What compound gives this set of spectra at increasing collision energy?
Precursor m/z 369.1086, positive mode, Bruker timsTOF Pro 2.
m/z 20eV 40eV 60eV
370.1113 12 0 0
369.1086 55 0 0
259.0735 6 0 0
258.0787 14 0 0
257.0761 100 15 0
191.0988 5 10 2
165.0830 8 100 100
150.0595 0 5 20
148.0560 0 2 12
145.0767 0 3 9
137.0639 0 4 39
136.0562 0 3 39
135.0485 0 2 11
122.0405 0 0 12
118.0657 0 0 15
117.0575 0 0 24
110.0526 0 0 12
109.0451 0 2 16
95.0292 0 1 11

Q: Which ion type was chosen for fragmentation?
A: [M+H]+
Q: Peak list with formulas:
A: 148.0560 C9H7FN+; 136.0562 C8H7FN+; 122.0405 C7H5FN+; 118.0657 C8H8N+; 117.0575 C8H7N+; 110.0526 C7H7F+; 109.0451 C7H6F+; 95.0292 C6H4F+
Q: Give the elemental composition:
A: C17H18F2N2O3S
Q: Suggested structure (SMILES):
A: O=S1(=O)CCCN1c1ccc(F)c(NCCOc2ccc(F)cc2)c1
